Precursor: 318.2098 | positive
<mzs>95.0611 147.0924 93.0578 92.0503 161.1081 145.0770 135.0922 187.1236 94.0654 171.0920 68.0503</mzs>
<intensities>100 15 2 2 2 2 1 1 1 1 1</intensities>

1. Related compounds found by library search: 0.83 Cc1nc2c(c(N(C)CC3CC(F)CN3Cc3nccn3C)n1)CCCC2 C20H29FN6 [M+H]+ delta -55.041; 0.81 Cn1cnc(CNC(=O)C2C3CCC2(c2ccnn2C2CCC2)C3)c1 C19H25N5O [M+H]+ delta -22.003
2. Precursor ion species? [M+H]+
3. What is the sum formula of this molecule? C17H24FN5
4. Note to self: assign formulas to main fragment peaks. 147.0924 C9H11N2+; 95.0611 C5H7N2+
5. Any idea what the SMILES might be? Cc1ccnc(N(C)CC2CC(F)CN2Cc2cnn(C)c2)c1
6. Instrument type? Bruker timsTOF Pro 2
7. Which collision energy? 60 eV
8. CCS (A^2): 172.2
